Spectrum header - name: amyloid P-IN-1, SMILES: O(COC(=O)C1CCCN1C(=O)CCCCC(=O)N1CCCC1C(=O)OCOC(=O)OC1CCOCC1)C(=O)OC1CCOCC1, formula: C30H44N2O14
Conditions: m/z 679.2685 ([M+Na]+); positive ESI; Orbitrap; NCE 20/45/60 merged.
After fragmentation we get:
363.1537:56,350.1595:7,317.1481:6,266.1004:100,248.0895:7,169.0471:16,138.0522:8,70.0648:9
